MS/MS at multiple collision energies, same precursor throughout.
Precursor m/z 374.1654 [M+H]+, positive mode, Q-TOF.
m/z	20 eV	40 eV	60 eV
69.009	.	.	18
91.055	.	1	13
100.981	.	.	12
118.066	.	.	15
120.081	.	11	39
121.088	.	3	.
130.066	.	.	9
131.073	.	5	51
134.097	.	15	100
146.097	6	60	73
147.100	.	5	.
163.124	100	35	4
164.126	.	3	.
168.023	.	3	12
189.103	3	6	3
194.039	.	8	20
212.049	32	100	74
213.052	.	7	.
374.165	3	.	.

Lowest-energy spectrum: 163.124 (C10H15N2+) on top. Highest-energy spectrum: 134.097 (C9H12N+) on top.
- Which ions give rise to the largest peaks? 194.039 C8H8N3OS+, 168.023 C6H6N3OS+, 163.124 C10H15N2+, 146.097 C10H12N+, 134.097 C9H12N+, 131.073 C9H9N+, 120.081 C8H10N+, 118.066 C8H8N+
- Formula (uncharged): C18H23N5O2S
- Which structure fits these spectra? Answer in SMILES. c12ccccc1N(C)CCN(C(=O)Nc1nnc(C3CCOCC3)s1)C2
